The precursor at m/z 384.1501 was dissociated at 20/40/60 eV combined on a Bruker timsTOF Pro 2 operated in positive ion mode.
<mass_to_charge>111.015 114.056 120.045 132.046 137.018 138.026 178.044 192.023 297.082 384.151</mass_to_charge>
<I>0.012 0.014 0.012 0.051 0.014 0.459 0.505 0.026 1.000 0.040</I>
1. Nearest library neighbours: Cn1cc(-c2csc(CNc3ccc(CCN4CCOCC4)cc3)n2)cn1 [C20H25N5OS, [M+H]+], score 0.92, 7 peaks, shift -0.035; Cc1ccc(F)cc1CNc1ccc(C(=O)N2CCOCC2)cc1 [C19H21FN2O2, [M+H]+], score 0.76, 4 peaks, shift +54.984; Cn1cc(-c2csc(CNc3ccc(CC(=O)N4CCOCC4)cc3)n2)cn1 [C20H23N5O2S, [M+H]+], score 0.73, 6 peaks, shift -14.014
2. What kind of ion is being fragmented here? [M+H]+
3. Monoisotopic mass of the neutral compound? 383.1416
4. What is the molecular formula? C19H21N5O2S
5. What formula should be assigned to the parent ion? C19H22N5O2S+
6. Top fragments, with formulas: 297.082 C15H13N4OS+, 178.044 C8H8N3S+
7. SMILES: Cn1cc(-c2csc(CNc3ccc(C(=O)N4CCOCC4)cc3)n2)cn1
8. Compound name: N-{[4-(1-methyl-1H-pyrazol-4-yl)-1,3-thiazol-2-yl]methyl}-4-(morpholine-4-carbonyl)aniline
